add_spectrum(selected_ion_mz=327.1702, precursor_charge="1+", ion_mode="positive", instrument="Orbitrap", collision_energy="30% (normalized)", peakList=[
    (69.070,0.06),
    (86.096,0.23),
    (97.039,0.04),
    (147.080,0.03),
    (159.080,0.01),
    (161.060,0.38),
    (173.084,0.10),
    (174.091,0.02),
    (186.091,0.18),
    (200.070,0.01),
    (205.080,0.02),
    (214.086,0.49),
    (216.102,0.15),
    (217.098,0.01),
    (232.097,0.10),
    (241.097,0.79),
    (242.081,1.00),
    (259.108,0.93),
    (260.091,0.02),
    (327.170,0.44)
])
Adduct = [M+H]+
Candidate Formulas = C19H22N2O3 (-0.4 ppm), C11H24ClFN6O2 (-1.2 ppm), C14H22F4N2O2 (+3.6 ppm); 18 CHNOPSFCl formulas within 5 ppm
Formula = C19H22N2O3
Smiles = CC1Cc2cc(-c3cc(CC(=O)NC4CCCC4)no3)ccc2O1
